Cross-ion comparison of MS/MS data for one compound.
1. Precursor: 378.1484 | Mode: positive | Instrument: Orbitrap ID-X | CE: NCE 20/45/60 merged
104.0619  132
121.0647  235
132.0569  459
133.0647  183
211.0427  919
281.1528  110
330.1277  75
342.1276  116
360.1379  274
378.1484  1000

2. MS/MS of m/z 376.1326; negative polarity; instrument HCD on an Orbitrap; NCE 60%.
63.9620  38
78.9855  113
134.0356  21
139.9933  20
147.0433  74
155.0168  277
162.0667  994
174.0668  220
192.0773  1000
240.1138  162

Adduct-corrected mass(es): 377.1411 from 378.1484 as [M+H]+; 377.1399 from 376.1326 as [M-H]-.
{"formula": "C18H23N3O4S", "fragments": "from the [M+H]+ precursor, 360.1379 C18H22N3O3S+; 211.0427 C10H11O3S+; 133.0647 C9H9O+; 132.0569 C9H8O+; 104.0619 C8H8+", "smiles": "CCc1ccc(S(C)(=O)=O)cc1C(=O)Nc1cc(C2CCOCC2)[nH]n1"}
